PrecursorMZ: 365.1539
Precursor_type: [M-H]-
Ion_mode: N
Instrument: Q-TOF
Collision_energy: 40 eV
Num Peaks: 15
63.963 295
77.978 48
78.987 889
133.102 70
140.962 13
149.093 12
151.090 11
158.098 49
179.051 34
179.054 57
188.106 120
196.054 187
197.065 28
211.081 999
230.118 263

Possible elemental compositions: C18H26N2O4S (-0.4 ppm), C12H25F3N2O7 (-0.6 ppm), C16H20F2N6O2 (-1.1 ppm), C13H26F4N2O3S (+3.1 ppm), C14H19F5N6 (+5.6 ppm); 76 CHNOPSFCl formulas within 10 ppm
Determine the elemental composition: C18H26N2O4S
Detected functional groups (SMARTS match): amide; sulfone; benzene ring; pyrrolidine
Inferred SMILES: Cc1cc(C)c(C)c(S(=O)(=O)CC(=O)NCC(=O)N2CCCC2)c1C
